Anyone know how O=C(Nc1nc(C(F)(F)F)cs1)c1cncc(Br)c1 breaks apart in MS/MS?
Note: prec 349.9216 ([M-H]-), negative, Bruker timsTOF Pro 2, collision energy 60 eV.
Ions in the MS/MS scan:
78.918 100
124.967 50
165.982 33
223.948 9
122.007 3
